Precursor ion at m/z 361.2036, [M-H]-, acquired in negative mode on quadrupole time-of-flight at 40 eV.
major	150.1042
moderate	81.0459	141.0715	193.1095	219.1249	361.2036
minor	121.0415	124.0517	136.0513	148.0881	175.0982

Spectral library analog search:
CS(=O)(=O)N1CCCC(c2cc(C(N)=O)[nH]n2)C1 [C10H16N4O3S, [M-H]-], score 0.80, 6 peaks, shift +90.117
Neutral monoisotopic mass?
362.2107
Molecular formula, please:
C22H26N4O
Report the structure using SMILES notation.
CC(Cc1ccc2ccccc2c1)NC(=O)c1c[nH]nc1C1CCCNC1
